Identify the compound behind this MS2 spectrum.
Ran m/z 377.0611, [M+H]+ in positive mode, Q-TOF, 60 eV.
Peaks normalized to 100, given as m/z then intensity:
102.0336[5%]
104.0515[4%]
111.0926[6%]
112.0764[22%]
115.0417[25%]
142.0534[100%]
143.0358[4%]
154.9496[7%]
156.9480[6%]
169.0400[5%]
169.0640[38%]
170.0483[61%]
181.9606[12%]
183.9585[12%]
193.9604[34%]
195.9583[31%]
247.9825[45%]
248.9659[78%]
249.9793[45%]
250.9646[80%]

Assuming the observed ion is [M+H]+, M is 377.0611 - 1.0073 = 376.0538 Da.
Allowing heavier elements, C16H17BrN4O2 fits at +0.9 ppm (RDBE 10).
The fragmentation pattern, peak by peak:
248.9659 C10H6BrN2O+, loss of C6H12N2O
247.9825 C10H7BrN3+, loss of C6H11NO2
170.0483 C10H6N2O+, loss of C6H12BrN2O
142.0534 C9H6N2+, loss of C7H12BrN2O2
112.0764 C6H10NO+, loss of C10H8BrN3O
Interpreted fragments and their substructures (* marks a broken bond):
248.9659 *C(=O)c1cn(-c2ccc(Br)cc2)cn1
170.0483 *C(=O)c1cn(-c2ccc(*)cc2)cn1
142.0534 *c1ccc(-n2cnc(*)c2)cc1
112.0764 *CCNC(=O)C(*)(C)C
The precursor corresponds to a C16H17BrN4O2 species with structure CC1(C)C(=O)NCCN1C(=O)c1cn(-c2ccc(Br)cc2)cn1.
